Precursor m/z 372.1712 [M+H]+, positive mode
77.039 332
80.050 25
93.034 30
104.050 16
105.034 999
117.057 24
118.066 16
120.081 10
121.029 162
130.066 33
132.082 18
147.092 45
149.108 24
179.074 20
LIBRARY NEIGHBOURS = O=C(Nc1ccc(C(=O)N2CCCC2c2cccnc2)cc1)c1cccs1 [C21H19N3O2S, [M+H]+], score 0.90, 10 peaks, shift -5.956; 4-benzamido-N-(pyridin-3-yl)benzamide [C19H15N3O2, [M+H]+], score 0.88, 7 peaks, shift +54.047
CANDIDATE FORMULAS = C23H21N3O2 (+1.5 ppm), C12H24ClF2N7O2 (-2.4 ppm), C18H21F4N3O (+5.0 ppm), C14H28F2N3O2PS (+8.4 ppm), C12H27Cl2N7O2 (+9.7 ppm); 71 CHNOPSFCl formulas within 10 ppm
FORMULA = C23H21N3O2
RDBE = 15
SMILES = O=C(Nc1ccc(C(=O)N2CCCC2c2cccnc2)cc1)c1ccccc1
INSTRUMENT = Bruker timsTOF Pro 2
COLLISION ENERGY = 60 eV
CCS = 188.5
